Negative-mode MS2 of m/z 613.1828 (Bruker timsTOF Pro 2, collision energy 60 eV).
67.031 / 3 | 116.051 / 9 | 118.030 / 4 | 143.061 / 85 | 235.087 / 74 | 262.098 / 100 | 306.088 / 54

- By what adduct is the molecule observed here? [2M-H]-
- Provide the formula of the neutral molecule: C17H13N3O3
- Give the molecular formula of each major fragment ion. 306.088 C17H12N3O3-; 262.098 C16H12N3O-; 143.061 C9H7N2-; 118.030 C7H4NO-; 67.031 C3H3N2-
- Structure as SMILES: O=C(O)c1cccc(NC(=O)c2cccc(-n3cccn3)c2)c1
- Name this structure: 3-[3-(1H-pyrazol-1-yl)benzamido]benzoic acid
